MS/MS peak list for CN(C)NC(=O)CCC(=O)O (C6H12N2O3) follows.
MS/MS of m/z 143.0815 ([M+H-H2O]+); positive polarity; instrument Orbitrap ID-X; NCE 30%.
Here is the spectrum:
44.049	100
45.057	18
58.065	4
59.060	5
72.044	7
87.055	3
100.039	4
115.086	7
143.082	32
